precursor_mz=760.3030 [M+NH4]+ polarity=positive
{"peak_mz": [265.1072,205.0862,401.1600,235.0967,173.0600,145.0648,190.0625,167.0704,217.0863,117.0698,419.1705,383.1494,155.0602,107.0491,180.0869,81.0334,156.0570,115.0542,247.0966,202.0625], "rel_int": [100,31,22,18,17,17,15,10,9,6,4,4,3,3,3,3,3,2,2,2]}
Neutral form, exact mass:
742.2684
Neutral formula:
C34H46O18
Which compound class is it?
Lignans, neolignans and related compounds > Lignan glycosides
State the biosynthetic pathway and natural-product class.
Shikimates and Phenylpropanoids > Lignans
Moieties:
alcohol; methoxy; glycoside; benzene ring
Structure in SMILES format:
c1(OC)cc(C2OCC3C(c4cc(OC)c(OC5OC(CO)C(O)C(O)C5O)c(OC)c4)OCC23)cc(OC)c1OC1OC(CO)C(O)C(O)C1O
Identity:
Liriodendrin
MS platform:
Orbitrap ID-X
Collision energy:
NCE 15/20/60 merged
